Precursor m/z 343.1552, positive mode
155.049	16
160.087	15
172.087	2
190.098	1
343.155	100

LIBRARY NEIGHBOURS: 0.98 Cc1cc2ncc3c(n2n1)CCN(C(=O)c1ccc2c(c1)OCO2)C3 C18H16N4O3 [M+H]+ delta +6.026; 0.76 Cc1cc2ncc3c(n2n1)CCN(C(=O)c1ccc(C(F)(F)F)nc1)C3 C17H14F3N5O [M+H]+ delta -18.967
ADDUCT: [M+H]+
NEUTRAL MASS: 342.1481
FORMULA: C21H18N4O
FRAGMENTS: 160.087 C9H10N3+; 155.049 C11H7O+
SMILES: Cc1cc2ncc3c(n2n1)CCN(C(=O)c1cccc2ccccc12)C3
INSTRUMENT: Orbitrap ID-X
COLLISION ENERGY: NCE 20
